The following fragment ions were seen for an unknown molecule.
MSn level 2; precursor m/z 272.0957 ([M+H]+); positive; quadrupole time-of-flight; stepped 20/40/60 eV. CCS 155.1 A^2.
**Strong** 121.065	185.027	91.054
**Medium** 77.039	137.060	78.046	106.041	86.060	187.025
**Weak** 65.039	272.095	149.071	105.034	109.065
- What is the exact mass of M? 271.0878
- What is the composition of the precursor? C12H18NO4S+
- Peak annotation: 185.027 C8H9O3S+; 121.065 C8H9O+; 106.041 C7H6O+; 91.054 C7H7+; 86.060 C4H8NO+; 78.046 C6H6+; 77.039 C6H5+
- What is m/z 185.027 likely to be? C8H9O3S+
- Parent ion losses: C4H9NO (morpholine) to 185.027
- Telltale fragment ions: 77.039 = phenyl
- Write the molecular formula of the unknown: C12H17NO4S
- rdbe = 5
- Groups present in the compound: methoxy, sulfonamide, benzene ring, morpholine
- Enter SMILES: COc1ccc(S(=O)(=O)N2CCOCC2)c(C)c1
